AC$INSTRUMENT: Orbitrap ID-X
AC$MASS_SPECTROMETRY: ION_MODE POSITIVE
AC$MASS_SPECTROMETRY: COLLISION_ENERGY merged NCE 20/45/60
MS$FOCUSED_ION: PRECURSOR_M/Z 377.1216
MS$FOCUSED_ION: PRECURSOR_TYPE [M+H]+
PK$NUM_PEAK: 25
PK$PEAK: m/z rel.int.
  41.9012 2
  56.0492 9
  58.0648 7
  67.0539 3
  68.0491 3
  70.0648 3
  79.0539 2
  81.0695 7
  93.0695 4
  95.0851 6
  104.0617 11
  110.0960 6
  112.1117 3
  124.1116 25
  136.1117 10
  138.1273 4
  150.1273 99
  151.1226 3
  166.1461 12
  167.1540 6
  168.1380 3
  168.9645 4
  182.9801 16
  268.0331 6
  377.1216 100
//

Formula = C19H25BrN2O
Fragments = 182.9801 C8H8Br+, 150.1273 C10H16N+, 124.1116 C8H14N+
Smiles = C1C2CCCC2CN1C1CN(C(=O)CCc2ccccc2Br)C1
